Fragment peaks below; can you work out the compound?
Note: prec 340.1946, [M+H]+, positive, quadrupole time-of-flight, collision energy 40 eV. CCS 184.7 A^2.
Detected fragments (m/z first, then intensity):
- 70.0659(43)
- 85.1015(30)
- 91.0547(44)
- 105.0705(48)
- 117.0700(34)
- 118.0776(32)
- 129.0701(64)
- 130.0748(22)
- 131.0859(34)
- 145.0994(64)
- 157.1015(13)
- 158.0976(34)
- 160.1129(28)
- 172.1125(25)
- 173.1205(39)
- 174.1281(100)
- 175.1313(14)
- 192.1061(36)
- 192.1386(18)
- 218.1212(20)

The [M+H]+ assignment implies a neutral mass of 340.1946 - 1.0073 = 339.1873 Da.
28 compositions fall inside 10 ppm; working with C18H29NO3S (+1.5 ppm; RDBE 5).
Fragment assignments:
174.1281 C12H16N+, loss of C6H14O3S
145.0994 C11H13+, loss of C7H17NO3S
129.0701 C10H9+, loss of C8H21NO3S
105.0705 C8H9+, loss of C10H21NO3S
91.0547 C7H7+, loss of C11H23NO3S; benzyl/tropylium
Best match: [(3R,4R)-1-(3,3-dimethylbutanesulfonyl)-4-phenylpiperidin-3-yl]methanol (C18H29NO3S), SMILES CC(C)(C)CCS(=O)(=O)N1CCC(c2ccccc2)C(CO)C1
